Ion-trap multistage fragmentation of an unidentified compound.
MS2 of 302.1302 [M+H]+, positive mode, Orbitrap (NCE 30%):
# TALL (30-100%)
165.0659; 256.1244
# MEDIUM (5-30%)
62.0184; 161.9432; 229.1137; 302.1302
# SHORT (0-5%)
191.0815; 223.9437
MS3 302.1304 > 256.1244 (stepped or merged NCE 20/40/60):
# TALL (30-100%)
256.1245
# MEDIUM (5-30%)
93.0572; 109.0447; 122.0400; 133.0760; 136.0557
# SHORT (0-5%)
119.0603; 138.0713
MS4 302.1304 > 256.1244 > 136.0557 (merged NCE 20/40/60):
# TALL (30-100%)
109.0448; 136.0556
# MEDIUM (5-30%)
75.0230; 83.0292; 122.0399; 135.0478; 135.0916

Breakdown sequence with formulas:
C16H17FN3O2+ -(CH2O2)-> C15H15FN3+ -(C7H8N2)-> C8H7FN+
{"formula": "C16H16FN3O2", "smiles": "O=C(O)c1cccc(N2CCN(c3ccc(F)cc3)CC2)n1"}
